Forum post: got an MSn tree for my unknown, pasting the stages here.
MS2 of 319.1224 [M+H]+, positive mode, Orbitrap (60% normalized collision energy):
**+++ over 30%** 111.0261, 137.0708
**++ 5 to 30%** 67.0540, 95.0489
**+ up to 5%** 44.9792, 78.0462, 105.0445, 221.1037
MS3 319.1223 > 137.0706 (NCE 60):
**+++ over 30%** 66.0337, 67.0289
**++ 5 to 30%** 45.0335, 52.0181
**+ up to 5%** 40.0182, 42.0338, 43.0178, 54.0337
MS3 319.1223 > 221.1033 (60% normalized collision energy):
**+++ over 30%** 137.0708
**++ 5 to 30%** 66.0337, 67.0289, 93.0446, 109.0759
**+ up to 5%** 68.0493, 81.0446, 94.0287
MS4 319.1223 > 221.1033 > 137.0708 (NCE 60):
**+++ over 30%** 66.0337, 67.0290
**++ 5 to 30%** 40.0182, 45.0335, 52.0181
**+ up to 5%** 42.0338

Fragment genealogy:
C15H19N4O2S+ -(C5H6S)-> C10H13N4O2+
1. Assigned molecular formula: C15H18N4O2S
2. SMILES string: O=C(NCCc1cccs1)c1cc(N2CCOCC2)ncn1
